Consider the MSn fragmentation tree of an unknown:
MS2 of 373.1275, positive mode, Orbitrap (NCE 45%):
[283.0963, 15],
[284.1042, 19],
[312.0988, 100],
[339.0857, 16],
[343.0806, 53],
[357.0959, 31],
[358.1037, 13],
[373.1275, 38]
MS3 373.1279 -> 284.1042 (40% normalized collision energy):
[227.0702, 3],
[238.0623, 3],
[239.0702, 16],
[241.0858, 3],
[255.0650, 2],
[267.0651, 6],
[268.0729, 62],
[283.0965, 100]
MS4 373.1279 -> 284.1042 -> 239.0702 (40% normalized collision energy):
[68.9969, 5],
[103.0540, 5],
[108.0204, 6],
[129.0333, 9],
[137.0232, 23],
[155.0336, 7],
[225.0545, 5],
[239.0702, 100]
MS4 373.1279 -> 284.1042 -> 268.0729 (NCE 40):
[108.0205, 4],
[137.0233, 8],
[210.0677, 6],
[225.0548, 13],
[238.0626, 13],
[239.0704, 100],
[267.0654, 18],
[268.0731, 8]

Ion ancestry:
C20H21O7+ -(C3H5O3)-> C17H16O4+ -(C2H5O)-> C15H11O3+
C20H21O7+ -(C3H5O3)-> C17H16O4+ -(CH4)-> C16H12O4+
- Adduct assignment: [M+H]+
- Neutral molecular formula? C20H20O7
- Assign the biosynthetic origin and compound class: Shikimates and Phenylpropanoids > Flavonoids > Flavones
- Proposed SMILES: COc1cc(OC)c2c(=O)cc(-c3cc(OC)c(OC)c(OC)c3)oc2c1
- Name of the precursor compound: 5,7,3',4',5'-Pentamethoxyflavone
- Usual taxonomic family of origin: Rutaceae
